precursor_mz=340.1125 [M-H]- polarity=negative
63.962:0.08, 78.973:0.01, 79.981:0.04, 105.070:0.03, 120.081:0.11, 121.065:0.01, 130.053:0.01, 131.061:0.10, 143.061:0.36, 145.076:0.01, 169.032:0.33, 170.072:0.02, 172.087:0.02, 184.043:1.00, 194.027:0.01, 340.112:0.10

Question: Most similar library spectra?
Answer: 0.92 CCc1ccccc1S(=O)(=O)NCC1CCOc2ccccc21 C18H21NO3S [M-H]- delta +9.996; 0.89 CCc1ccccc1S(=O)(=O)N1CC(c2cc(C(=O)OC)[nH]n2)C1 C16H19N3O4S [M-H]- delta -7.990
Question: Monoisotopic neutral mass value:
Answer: 341.1198
Question: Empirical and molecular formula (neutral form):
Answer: C18H19N3O2S
Question: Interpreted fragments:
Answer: 184.043 C8H10NO2S-; 169.032 C8H9O2S-; 143.061 C9H7N2-
Question: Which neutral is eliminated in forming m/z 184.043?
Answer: C10H8N2
Question: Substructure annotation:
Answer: sulfonamide, benzene ring, imidazole
Question: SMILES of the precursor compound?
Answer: Cc1ccc(C)c(S(=O)(=O)N2CC(c3nc4ccccc4[nH]3)C2)c1
Question: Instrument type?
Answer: Orbitrap ID-X
Question: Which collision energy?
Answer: 45% (normalized)
